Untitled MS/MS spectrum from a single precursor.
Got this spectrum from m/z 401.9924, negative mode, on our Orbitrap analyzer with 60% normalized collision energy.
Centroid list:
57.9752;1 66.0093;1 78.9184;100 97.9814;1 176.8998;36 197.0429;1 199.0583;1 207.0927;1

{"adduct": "[M-H]-", "formula": "C17H14BrN3O2S", "class": "Triazoles", "smiles": "O=C(O)CSc1nnc(Br)n1-c1ccc(C2CC2)c2ccccc12", "name": "Lesinurad"}
